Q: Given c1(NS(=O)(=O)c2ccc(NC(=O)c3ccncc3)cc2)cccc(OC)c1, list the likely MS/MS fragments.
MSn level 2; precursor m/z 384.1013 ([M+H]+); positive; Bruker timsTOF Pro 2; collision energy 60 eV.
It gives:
77.0390 7
78.0343 8
79.0420 67
92.0497 5
93.0576 42
94.0650 54
95.0490 16
96.0453 3
106.0289 19
107.0364 7
122.0607 10
123.0680 34
168.0684 6
169.0765 53
197.0712 16
198.0792 100
CCS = 181.1
